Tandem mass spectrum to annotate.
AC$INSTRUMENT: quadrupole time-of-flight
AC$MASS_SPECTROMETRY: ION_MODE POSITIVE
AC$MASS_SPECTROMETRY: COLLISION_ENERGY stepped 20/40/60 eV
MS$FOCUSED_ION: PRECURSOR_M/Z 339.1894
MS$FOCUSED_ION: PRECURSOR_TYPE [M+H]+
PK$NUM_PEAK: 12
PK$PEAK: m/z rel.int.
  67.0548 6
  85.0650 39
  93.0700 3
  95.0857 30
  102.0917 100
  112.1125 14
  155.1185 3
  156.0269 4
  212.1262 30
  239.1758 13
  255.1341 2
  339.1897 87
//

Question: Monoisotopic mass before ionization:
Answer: 338.1817
Question: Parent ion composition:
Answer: C15H26F3N2O3+
Question: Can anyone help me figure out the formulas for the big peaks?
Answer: 212.1262 C9H17F3NO+; 112.1125 C7H14N+; 102.0917 C5H12NO+; 95.0857 C7H11+; 85.0650 C5H9O+
Question: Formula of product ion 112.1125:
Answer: C7H14N+
Question: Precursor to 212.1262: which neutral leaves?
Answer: C6H9NO2
Question: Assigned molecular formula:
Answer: C15H25F3N2O3
Question: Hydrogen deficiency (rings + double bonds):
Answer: 3
Question: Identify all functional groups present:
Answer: urea; trifluoromethyl
Question: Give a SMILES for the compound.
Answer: CC1(NC(=O)NCC2CCCCC2OCC(F)(F)F)CCOC1
